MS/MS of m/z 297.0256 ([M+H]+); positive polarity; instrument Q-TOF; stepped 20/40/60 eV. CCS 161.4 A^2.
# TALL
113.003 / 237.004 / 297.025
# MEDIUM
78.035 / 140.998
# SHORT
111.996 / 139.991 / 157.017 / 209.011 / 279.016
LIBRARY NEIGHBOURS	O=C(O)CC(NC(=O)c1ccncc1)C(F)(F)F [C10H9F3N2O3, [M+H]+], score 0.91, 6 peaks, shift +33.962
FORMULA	C10H8ClF3N2O3
PRECURSOR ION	C10H9ClF3N2O3+
FRAGMENTS	237.004 C8H5ClF3N2O+
SMILES	O=C(O)CC(NC(=O)c1ccncc1Cl)C(F)(F)F
